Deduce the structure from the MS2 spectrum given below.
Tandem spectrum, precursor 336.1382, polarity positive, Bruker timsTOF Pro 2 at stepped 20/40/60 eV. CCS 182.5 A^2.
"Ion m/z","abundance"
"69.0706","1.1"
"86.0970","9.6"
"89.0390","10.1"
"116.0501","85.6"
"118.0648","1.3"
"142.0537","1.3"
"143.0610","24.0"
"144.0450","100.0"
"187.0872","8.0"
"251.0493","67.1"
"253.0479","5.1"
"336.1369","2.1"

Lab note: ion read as [M+H]+, so M = 336.1382 - 1.0073 = 335.1309 Da.
Within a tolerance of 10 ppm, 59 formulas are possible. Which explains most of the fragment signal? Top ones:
C14H15F2N7O +0.9 ppm, 98%
C16H19ClFN5 -1.1 ppm, 98%
C16H21N3O3S +1.7 ppm, 98%
C17H14FN7 +4.3 ppm, 98%
C14H18FN7S -5.7 ppm, 98%
Same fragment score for C16H21N3O3S and C17H14FN7; reported formula C16H21N3O3S (error +1.7 ppm, RDBE 8).
Can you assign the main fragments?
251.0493 C11H11N2O3S+, loss of C5H11N
187.0872 C11H11N2O+, loss of C5H11NO2S
144.0450 C9H6NO+, loss of C7H16N2O2S
143.0610 C9H7N2+, loss of C7H15NO3S
116.0501 C8H6N+, loss of C8H16N2O3S
86.0970 C5H12N+, loss of C11H10N2O3S
Portions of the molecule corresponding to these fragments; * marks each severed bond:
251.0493 *S(=O)(=O)CCNC(=O)c1cccc2cc[nH]c12
187.0872 *CCNC(=O)c1cccc2cc[nH]c12
144.0450 *C(=O)c1cccc2cc[nH]c12
116.0501 *c1cccc2cc[nH]c12
Match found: C16H21N3O3S / O=C(NCCS(=O)(=O)NCC1CCC1)c1cccc2cc[nH]c12
